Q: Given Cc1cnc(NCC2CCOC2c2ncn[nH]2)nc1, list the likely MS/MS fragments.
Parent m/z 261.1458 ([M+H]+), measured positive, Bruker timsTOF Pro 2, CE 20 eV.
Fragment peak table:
110.0715 : 3.6
122.0717 : 55.8
140.0827 : 19.5
152.0823 : 30.1
261.1462 : 100.0
